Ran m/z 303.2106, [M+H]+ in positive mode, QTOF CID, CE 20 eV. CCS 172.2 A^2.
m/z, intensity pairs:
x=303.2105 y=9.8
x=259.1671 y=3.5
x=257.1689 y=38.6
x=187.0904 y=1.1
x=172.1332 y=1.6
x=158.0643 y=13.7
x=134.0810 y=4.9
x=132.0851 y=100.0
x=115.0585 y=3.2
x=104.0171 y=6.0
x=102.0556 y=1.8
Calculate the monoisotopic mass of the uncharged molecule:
302.2028
Assign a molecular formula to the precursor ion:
C15H31N2O2S+
Determine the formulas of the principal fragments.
257.1689 C13H25N2OS+; 158.0643 C7H12NOS+; 132.0851 C6H14NS+
What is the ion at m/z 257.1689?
C13H25N2OS+
Mass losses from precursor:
C2H6O (ethanol) to 257.1689
What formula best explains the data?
C15H30N2O2S
Unsaturation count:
2
Substructures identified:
urea, thioether
Compound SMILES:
CCOC(CCNC(=O)N1CCSCCC1C)C(C)C
